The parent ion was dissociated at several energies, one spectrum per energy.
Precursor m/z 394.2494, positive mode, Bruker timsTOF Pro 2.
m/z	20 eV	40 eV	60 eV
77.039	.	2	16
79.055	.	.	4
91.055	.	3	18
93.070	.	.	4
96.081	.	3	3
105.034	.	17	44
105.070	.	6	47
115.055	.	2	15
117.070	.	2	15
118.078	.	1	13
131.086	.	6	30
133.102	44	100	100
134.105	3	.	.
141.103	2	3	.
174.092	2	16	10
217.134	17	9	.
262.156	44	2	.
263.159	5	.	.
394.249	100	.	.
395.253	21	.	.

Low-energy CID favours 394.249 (C24H32N3O2+), whereas high-energy CID favours 133.102 (C10H13+).
Adduct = [M+H]+
Fragments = 262.156 C14H20N3O2+; 217.134 C13H17N2O+; 174.092 C11H12NO+; 133.102 C10H13+; 131.086 C10H11+; 118.078 C9H10+; 117.070 C9H9+; 115.055 C9H7+
Formula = C24H31N3O2
Smiles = Cc1ccc(C(C)NC(=O)CN2CCC(NC(=O)c3ccccc3)CC2)cc1C
